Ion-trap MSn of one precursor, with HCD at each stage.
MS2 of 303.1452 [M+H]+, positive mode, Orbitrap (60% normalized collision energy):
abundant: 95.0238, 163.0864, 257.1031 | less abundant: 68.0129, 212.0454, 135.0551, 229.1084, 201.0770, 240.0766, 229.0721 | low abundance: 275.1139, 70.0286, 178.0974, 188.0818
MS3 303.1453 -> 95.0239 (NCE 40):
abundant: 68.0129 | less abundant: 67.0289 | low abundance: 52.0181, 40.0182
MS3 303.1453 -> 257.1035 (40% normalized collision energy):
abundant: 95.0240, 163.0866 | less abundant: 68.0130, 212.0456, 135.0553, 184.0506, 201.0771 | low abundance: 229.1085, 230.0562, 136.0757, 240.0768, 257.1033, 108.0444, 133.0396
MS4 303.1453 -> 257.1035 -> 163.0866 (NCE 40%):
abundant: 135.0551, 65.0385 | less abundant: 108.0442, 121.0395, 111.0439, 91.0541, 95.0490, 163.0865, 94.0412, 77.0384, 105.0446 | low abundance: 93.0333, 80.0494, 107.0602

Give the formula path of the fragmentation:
C15H19N4O3+ -(C2H6O)-> C13H13N4O2+
{"formula": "C15H18N4O3", "smiles": "c1(Nc2ccc(OCC)cc2)ncc(C(=O)OCC)c(N)n1"}
